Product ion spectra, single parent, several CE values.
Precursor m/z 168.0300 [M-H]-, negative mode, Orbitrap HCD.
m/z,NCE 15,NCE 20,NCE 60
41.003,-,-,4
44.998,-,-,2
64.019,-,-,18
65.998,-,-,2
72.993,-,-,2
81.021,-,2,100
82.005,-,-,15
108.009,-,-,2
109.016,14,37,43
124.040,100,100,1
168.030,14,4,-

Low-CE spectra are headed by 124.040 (C6H6NO2-); high-CE spectra are headed by 81.021 (C4H3NO-).
fragments	124.040 C6H6NO2-; 109.016 C5H3NO2-; 81.021 C4H3NO-; 64.019 C4H2N-
formula	C7H7NO4
smiles	COc1cc[nH]c(=O)c1C(=O)O
